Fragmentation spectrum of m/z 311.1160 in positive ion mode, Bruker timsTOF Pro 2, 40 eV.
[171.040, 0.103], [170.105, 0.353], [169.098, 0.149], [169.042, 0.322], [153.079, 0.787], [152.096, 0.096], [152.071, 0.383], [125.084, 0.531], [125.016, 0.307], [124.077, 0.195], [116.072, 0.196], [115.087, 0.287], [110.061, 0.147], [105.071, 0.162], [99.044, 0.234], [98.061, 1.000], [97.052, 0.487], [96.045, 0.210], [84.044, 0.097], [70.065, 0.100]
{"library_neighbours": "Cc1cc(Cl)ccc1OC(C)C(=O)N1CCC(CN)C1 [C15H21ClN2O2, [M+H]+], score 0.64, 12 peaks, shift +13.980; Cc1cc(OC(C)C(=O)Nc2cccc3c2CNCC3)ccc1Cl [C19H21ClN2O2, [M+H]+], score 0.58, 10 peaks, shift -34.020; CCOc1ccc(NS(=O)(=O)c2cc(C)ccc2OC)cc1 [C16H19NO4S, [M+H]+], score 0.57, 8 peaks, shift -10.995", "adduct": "[M+H]+", "candidate_formulas": "C15H19ClN2O3 (+1.0 ppm), C10H19ClF4N2O2 (+5.2 ppm), C15H19ClF4 (-7.8 ppm); 45 CHNOPSFCl formulas within 10 ppm", "formula": "C15H19ClN2O3", "precursor_ion": "C15H20ClN2O3+", "smiles": "Cc1cc(Cl)ccc1OC(C)C(=O)NC1CCC(=O)NC1", "name": "2-(4-chloro-2-methylphenoxy)-N-(6-oxopiperidin-3-yl)propanamide"}
